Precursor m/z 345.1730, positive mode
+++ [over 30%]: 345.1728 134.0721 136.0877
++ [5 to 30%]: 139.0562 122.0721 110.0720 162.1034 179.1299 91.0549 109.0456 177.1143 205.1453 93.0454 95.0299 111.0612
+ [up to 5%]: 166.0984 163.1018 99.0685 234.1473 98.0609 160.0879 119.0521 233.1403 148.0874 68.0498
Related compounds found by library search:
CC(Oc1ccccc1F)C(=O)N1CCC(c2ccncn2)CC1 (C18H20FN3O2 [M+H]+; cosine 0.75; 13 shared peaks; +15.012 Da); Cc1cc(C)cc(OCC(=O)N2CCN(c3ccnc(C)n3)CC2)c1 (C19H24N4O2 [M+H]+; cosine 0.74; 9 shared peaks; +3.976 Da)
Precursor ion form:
[M+H]+
Identify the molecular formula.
C18H21FN4O2
Are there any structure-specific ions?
109.0456 = fluorobenzyl
What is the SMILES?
Cc1ccnc(N2CCN(C(=O)C(C)Oc3ccccc3F)CC2)n1
Compound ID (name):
2-(2-fluorophenoxy)-1-[4-(4-methylpyrimidin-2-yl)piperazin-1-yl]propan-1-one
Instrument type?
Bruker timsTOF Pro 2
CE:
stepped 20/40/60 eV
Collision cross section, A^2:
172.6
